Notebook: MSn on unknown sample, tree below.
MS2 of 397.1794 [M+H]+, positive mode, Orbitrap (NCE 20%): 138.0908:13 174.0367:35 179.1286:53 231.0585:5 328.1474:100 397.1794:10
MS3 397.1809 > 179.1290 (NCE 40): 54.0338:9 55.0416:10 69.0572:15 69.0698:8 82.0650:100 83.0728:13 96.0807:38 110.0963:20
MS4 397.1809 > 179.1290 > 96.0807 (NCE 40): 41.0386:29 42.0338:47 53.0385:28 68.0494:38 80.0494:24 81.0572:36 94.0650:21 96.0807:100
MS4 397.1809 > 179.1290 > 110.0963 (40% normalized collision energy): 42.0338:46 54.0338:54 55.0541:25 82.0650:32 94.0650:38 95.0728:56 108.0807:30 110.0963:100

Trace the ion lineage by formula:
C20H25N6OS+ -(C11H10N2OS)-> C9H15N4+ -(C3H5N3)-> C6H10N+
C20H25N6OS+ -(C11H10N2OS)-> C9H15N4+ -(C2H3N3)-> C7H12N+
Formula	C20H24N6OS
Smiles	O=C(CN1CCC(Cn2ccnn2)CC1)NC(c1ccccc1)c1nccs1
